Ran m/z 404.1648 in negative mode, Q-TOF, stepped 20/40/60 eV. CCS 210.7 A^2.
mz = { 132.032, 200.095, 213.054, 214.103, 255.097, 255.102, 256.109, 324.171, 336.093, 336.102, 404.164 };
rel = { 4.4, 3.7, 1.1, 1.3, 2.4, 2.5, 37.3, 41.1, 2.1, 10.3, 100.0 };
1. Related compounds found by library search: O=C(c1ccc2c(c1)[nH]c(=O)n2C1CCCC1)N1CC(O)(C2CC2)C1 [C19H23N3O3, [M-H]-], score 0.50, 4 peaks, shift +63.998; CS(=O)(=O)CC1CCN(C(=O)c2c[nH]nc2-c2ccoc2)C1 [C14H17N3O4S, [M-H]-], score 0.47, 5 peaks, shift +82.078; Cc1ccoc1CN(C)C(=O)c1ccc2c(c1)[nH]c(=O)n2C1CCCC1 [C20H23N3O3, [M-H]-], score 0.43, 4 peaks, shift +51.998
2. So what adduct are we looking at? [M-H]-
3. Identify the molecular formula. C20H27N3O4S
4. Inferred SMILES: CS(=O)(=O)C1CCCN(C(=O)c2ccc3c(c2)[nH]c(=O)n3C2CCCC2)CC1
